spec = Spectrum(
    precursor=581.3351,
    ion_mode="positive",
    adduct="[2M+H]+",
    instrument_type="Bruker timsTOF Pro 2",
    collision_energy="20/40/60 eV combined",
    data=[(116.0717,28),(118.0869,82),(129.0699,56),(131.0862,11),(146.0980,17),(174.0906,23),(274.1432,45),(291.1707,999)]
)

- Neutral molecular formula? C16H22N2O3
- SMILES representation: O=C(Cc1cccc2c1CCNC2)N1CCOC(CO)C1
